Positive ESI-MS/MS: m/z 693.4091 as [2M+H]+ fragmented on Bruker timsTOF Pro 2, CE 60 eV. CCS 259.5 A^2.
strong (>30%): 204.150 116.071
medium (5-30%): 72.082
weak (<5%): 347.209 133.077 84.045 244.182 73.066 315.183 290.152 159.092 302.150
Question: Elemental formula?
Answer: C18H26N4O3
Question: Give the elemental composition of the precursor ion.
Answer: C36H53N8O6+
Question: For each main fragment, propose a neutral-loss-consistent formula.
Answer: 204.150 C12H18N3+; 116.071 C5H10NO2+; 72.082 C4H10N+
Question: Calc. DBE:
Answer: 8
Question: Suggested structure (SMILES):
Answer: COC(=O)NC(C)(C)C(=O)Nc1ccc2c(ccn2CCN(C)C)c1
Question: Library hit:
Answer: methyl N-[1-({1-[2-(dimethylamino)ethyl]-1H-indol-5-yl}carbamoyl)-1-methylethyl]carbamate
